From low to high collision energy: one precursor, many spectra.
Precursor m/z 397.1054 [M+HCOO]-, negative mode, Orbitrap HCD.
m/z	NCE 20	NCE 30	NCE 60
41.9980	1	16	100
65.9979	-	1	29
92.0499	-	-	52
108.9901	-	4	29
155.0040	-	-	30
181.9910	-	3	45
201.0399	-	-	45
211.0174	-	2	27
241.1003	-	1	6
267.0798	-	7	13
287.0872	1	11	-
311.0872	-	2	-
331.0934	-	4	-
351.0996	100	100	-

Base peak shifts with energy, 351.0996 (C14H18F3N2O3S-) first, then 41.9980 (CNO-) at the top of the ramp.
- What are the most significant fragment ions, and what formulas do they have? 351.0996 C14H18F3N2O3S-, 287.0872 C12H16FN2O3S-, 108.9901 C3F3O-, 92.0499 C6H6N-, 41.9980 CNO-
- Molecular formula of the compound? C14H19F3N2O3S
- Translate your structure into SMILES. CCCCN(C)S(=O)(=O)c1ccc(NC(=O)CC(F)(F)F)cc1
